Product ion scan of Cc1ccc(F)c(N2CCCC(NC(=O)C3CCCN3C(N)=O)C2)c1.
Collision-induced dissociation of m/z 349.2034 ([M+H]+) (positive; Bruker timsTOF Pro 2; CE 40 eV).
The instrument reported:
70.0654|14 C4H8N+
112.0759|4 C6H10NO+
113.0712|7 C5H9N2O+
136.0557|3 C8H7FN+
138.0713|2 C8H9FN+
164.0873|6 C10H11FN+
192.1185|100 C12H15FN+
209.1450|2 C12H18FN2+
237.1403|3 C13H18FN2O+
CCS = 181.8
